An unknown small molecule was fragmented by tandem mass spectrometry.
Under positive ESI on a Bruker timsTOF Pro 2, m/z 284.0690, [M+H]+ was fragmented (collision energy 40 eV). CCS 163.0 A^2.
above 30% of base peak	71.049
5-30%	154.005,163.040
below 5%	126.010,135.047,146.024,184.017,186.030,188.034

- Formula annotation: C13H14ClNO4
- Structure, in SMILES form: COC(=O)c1ccc(Cl)c(NC(=O)C2CCCO2)c1
